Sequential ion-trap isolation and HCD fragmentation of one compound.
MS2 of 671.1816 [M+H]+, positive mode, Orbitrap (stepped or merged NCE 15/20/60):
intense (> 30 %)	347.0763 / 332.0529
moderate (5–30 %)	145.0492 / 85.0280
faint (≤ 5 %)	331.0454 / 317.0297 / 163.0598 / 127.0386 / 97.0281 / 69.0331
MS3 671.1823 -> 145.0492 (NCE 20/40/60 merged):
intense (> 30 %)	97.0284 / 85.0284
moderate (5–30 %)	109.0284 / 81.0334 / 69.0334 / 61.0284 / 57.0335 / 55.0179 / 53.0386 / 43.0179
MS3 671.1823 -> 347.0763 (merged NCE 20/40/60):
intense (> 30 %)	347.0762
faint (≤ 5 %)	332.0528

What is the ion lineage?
C29H35O18+ -(C23H26O14)-> C6H9O4+
C29H35O18+ -(C12H20O10)-> C17H15O8+
Q: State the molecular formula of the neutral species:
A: C29H34O18
Q: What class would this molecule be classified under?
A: Flavonoids / Flavonoid glycosides
Q: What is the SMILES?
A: COc1cc(-c2oc3cc(O)c(OC)c(O)c3c(=O)c2OC2OC(COC3OC(CO)C(O)C(O)C3O)C(O)C(O)C2O)ccc1O
Q: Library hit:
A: Spinacetin 3-gentiobioside
